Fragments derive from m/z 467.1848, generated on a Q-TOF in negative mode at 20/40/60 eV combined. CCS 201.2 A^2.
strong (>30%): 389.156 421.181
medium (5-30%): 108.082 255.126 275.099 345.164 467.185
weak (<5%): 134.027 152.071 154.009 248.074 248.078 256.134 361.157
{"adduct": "[M+HCOO]-", "neutral_mass": "422.1875", "precursor_ion": "C22H31N2O7S-", "fragments": "421.181 C21H29N2O5S-; 389.156 C20H25N2O4S-; 345.164 C19H25N2O2S-; 154.009 C7H6O2S-; 152.071 C8H10NO2-; 108.082 C7H10N-", "neutral_losses": "CH2O2 (formic acid from the adduct) to 421.181", "formula": "C21H30N2O5S", "rdbe": "8", "groups": "ester; amide; methoxy; sulfonamide; benzene ring; pyrrolidine", "smiles": "COC(=O)C1(NC(=O)CCc2ccc(S(=O)(=O)N3CCCC3)cc2)CCCCC1"}
